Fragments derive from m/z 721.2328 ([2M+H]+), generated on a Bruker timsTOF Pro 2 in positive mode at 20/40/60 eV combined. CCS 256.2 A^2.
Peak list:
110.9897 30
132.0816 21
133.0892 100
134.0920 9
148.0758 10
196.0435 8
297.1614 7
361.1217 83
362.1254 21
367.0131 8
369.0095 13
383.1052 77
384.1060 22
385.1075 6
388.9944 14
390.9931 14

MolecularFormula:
C18H20N2O4S
Parent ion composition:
C36H41N4O8S2+
Sum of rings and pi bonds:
10
Enter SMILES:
C1Cc2ccccc2N(S(=O)(=O)c2cc(NC(C)=O)ccc2OC)C1
